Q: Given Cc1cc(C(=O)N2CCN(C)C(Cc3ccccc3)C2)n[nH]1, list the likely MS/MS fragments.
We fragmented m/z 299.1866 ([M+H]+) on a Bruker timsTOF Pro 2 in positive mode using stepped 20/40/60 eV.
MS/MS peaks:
strong (>30%): 166.098 109.040 299.187
medium (5-30%): 117.070 256.145 91.055 152.082 268.144 115.055
weak (<5%): 207.124 108.056 98.084
CCS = 173.8
